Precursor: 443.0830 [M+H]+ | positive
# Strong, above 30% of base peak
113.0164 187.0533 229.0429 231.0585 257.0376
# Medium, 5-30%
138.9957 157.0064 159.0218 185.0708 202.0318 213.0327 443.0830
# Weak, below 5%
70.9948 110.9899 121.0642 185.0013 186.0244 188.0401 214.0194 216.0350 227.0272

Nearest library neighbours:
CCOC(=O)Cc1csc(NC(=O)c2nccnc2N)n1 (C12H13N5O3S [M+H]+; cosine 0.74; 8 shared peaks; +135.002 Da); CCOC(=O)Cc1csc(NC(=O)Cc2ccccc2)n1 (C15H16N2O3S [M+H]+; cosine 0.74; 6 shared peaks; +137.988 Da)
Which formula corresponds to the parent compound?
C20H18N4O4S2
What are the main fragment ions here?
231.0585 C12H11N2OS+; 229.0429 C12H9N2OS+; 213.0327 C8H9N2O3S+; 187.0533 C7H11N2O2S+; 159.0218 C5H7N2O2S+; 157.0064 C5H5N2O2S+; 138.9957 C5H3N2OS+; 113.0164 C4H5N2S+
Degree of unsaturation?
14
Propose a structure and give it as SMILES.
CCOC(=O)Cc1csc(NC(=O)c2sc3nc4ccc(OC)cc4cc3c2N)n1
MS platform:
Orbitrap ID-X
Energy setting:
stepped or merged NCE 20/30/60
